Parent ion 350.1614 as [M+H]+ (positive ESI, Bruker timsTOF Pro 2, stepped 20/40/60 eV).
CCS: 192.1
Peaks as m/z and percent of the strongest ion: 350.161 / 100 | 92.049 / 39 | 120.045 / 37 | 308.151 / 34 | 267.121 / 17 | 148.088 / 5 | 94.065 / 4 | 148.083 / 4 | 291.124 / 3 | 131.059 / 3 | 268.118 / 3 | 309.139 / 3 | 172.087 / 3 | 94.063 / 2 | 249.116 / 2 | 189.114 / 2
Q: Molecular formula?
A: C19H19N5O2
Q: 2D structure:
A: CC(=O)Nc1cc(C)nn1-c1ccc(NC(=O)c2cccnc2C)cc1
